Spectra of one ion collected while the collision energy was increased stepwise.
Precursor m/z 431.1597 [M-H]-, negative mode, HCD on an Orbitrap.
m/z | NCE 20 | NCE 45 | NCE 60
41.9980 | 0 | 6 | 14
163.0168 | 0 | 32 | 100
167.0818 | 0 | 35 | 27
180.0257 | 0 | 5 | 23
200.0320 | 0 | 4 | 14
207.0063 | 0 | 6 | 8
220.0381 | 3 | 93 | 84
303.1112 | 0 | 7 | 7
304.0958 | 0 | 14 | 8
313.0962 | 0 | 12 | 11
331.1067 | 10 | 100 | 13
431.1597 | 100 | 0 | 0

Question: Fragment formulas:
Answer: 167.0818 C8H11N2O2-; 41.9980 CNO-
Question: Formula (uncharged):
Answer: C20H24F4N2O4
Question: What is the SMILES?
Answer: CC(C)(C)OC(=O)N1CCC(C(=O)NCC(=O)c2ccc(F)c(C(F)(F)F)c2)CC1
